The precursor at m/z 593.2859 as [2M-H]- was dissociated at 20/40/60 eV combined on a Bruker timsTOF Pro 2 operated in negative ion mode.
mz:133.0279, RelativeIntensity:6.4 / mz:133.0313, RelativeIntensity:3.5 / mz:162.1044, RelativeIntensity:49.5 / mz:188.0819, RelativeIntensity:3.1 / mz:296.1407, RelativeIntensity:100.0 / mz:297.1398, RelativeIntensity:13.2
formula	C17H19N3O2
fragments	296.1407 C17H18N3O2-, 188.0819 C10H10N3O-, 162.1044 C9H12N3-, 133.0313 C8H5O2-
smiles	Cc1ccnc(C(NC(=O)Cc2ccc(O)cc2)C2CC2)n1
